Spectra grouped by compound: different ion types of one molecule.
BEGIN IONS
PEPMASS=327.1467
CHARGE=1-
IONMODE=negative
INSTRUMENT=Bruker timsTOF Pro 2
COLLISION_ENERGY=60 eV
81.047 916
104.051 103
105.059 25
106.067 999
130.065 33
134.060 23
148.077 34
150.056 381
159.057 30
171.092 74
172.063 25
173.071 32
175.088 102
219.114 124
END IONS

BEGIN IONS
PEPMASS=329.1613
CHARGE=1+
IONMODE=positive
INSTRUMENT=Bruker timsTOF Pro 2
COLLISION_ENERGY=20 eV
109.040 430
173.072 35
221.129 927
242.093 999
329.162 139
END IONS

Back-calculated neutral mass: 328.1540 from 327.1467 as [M-H]-, 328.1540 from 329.1613 as [M+H]+.
Give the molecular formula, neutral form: C17H20N4O3. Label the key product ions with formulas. from the [M-H]- precursor, 219.114 C12H15N2O2-, 175.088 C10H11N2O-, 106.067 C7H8N-, 104.051 C7H6N-, 81.047 C4H5N2-. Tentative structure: Cc1ccc(NC(=O)c2nc[nH]c2C)cc1C(=O)N1CCOCC1.
